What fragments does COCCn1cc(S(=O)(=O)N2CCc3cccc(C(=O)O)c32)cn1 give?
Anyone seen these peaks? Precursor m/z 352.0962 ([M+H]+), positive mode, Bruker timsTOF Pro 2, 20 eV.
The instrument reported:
Low [<5%]: 144.0452,162.0558,212.0827,238.0987,270.1247,302.0603. Mid [5-30%]: 145.0525,146.0603. High [>30%]: 163.0634,334.0861.
